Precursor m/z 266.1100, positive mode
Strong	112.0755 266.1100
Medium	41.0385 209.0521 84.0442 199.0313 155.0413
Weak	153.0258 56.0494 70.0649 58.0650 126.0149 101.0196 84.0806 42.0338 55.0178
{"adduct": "[M+H]+", "formula": "C13H13F2N3O", "smiles": "O=C(CCn1cnc2cc(F)c(F)cc21)NC1CC1", "instrument": "Orbitrap ID-X, MSn scans merged into one pseudo-MS2", "collision_energy": "merged NCE 20/30/40/60"}
